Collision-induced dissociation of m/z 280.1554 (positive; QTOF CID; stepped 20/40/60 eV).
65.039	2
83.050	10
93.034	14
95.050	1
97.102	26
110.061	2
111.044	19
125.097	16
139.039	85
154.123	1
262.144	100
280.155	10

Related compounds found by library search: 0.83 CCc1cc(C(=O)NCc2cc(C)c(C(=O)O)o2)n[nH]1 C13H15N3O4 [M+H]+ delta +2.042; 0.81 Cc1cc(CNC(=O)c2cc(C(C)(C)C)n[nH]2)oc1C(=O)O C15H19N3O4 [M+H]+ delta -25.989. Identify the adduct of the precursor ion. [M+H]+. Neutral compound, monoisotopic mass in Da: 279.1471. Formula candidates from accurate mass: C15H21NO4 (+3.8 ppm), C15H22ClN3 (-7.5 ppm), C16H22FNS (+8.7 ppm); 15 CHNOPSFCl formulas within 10 ppm. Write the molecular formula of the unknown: C15H21NO4. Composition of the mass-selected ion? C15H22NO4+. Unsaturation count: 6. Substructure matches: carboxylic acid, amide, furan. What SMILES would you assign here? Cc1cc(CNC(=O)C2CCCC2(C)C)oc1C(=O)O.
